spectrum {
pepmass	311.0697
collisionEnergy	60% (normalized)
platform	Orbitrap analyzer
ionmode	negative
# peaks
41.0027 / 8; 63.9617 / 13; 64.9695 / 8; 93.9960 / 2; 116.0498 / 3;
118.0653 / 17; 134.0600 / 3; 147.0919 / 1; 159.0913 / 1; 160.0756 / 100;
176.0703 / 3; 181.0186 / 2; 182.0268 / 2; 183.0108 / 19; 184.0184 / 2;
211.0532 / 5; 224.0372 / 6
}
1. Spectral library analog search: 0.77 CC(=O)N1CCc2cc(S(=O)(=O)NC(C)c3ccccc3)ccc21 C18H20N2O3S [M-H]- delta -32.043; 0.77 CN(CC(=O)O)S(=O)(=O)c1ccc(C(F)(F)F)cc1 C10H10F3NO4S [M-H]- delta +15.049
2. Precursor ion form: [M-H]-
3. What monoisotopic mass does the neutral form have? 312.0780
4. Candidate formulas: C14H9FN6O2 (-0.4 ppm), C8H16F4N2O4S (+0.9 ppm), C11H18F2N2O2S2 (-2.6 ppm), C13H16N2O5S (-3.3 ppm); 37 CHNOPSFCl formulas within 5 ppm
5. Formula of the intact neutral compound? C13H16N2O5S
6. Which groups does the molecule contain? carboxylic acid; amide; sulfonamide; benzene ring
7. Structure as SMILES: CC(=O)N1CCc2ccc(S(=O)(=O)N(C)CC(=O)O)cc21
